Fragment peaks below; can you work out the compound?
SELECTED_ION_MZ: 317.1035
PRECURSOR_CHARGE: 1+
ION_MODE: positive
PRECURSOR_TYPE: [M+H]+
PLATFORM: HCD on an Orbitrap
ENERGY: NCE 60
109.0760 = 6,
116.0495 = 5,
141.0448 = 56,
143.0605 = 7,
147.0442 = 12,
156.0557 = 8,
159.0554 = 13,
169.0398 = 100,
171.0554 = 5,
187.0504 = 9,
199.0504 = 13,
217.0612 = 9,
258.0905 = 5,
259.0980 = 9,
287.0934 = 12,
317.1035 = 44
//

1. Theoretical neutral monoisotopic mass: 316.0960
2. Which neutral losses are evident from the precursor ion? CH2O (formaldehyde) to 287.0934
3. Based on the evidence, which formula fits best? C18H12N4O2
4. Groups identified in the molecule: benzene ring; pyrimidine
5. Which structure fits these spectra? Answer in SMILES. c1ccc(-c2nc3nccc(-c4ccc5c(c4)OCO5)n3n2)cc1
